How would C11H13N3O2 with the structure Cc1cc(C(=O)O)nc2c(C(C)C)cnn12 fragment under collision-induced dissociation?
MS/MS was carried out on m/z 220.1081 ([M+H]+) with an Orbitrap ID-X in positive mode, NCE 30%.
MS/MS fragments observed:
strong (>30%): 192.113 [C10H14N3O+]
medium (5-30%): 147.092 159.079 [C9H9N3+] 174.103 [C10H12N3+] 220.108 [C11H14N3O2+]
weak (<5%): 133.076 134.071 [C7H8N3+] 146.071 [C8H8N3+] 178.098 [C9H12N3O+]
